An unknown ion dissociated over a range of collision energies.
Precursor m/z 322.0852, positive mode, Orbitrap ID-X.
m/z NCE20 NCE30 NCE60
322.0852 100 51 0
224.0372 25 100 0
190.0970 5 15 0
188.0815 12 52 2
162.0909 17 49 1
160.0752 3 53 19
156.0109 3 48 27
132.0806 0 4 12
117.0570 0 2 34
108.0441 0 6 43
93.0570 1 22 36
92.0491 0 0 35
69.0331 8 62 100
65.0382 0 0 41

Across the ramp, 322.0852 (C14H16N3O4S+) is the base peak at the low end and 69.0331 (C4H5O+) at the high end.
adduct	[M+H]+
fragments	224.0372 C10H10NO3S+; 162.0909 C10H12NO+; 160.0752 C10H10NO+; 156.0109 C6H6NO2S+; 132.0806 C9H10N+; 117.0570 C8H7N+; 93.0570 C6H7N+; 92.0491 C6H6N+
formula	C14H15N3O4S
smiles	Cc1cc(NS(=O)(=O)c2ccc(NC(=O)C3CC3)cc2)no1
